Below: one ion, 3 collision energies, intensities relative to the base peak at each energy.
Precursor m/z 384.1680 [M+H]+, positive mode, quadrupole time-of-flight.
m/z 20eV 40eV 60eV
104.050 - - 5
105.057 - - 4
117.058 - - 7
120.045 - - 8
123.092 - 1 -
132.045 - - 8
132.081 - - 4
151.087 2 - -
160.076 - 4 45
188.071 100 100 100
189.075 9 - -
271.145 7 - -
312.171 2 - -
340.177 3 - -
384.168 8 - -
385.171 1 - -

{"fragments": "188.071 C11H10NO2+, 160.076 C10H10NO+", "formula": "C19H21N5O4", "smiles": "O=C(O)c1cn(C2CCCN(C(=O)c3ccc(N4CCCC4=O)cc3)C2)nn1"}
